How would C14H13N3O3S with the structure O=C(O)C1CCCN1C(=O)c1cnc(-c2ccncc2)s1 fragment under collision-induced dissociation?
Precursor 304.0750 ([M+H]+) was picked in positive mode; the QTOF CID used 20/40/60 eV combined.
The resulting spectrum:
big peaks, >30%: m/z 105.0455 / 163.0330 / 260.0851 / 304.0753
mid-size peaks, 5-30%: m/z 123.0142 / 136.0222 / 162.0251 / 191.0275 / 204.0592 / 232.0541
small peaks, <5%: m/z 119.0609 / 165.0291 / 176.0403 / 207.0229 / 276.0807
